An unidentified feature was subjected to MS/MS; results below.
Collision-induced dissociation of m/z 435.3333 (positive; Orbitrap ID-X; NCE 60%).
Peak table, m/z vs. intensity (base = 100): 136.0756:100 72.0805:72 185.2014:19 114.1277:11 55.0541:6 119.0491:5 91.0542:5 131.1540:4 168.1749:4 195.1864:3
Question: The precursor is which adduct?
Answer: [M+H]+
Question: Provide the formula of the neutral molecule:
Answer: C24H42N4O3
Question: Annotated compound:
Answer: Philanthotoxin-74
Question: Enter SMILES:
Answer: CCCC(=O)NC(Cc1ccc(O)cc1)C(=O)NCCCCCCCNCCCCN
